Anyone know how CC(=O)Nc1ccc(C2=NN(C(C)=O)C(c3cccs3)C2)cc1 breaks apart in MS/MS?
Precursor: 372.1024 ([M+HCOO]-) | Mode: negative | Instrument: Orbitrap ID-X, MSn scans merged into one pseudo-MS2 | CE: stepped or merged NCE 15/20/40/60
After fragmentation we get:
DOMINANT: [159.056 326.097]
INTERMEDIATE: [117.046 131.061 158.036 173.059 173.072 175.087 216.077 284.086]
MINOR: [44.998 133.077]
